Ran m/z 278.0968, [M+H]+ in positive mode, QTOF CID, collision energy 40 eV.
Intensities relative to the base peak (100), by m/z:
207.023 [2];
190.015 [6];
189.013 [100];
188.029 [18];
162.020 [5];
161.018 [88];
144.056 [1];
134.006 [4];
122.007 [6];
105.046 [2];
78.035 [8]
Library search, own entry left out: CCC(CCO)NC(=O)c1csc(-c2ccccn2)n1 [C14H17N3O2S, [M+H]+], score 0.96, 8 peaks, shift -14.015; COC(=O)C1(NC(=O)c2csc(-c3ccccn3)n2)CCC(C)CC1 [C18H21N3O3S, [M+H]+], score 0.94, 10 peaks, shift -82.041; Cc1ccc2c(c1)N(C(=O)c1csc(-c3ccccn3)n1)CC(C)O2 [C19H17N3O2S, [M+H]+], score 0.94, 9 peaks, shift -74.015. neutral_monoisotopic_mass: 277.0885. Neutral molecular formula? C13H15N3O2S. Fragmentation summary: 189.013 C9H5N2OS+, 188.029 C9H6N3S+, 161.018 C8H5N2S+, 78.035 C5H4N+. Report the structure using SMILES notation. CCC(CO)NC(=O)c1csc(-c2ccccn2)n1.
